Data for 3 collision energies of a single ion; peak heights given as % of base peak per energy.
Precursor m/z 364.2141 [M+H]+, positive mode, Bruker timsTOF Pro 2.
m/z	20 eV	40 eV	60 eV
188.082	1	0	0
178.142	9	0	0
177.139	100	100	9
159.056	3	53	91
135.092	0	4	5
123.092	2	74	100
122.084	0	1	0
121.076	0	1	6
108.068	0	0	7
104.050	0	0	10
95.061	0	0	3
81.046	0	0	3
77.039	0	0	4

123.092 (C7H11N2+) becomes the base peak at high energy, while 177.139 (C11H17N2+) holds that role at low energy.
{"fragments": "177.139 C11H17N2+; 159.056 C9H7N2O+; 123.092 C7H11N2+", "formula": "C21H25N5O", "smiles": "Cn1nc(C(=O)N2CC(C)(C)C2c2nccn2CC2CC2)c2ccccc21"}
